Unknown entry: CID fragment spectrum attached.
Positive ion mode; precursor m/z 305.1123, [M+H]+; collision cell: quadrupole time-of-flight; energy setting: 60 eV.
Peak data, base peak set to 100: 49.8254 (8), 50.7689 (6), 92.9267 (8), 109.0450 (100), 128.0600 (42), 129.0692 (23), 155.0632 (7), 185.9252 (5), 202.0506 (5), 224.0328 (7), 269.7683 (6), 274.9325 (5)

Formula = C16H17FN2OS
Smiles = c1cc(C(NC(=O)Cc2csc(C)n2)C2CC2)ccc1F
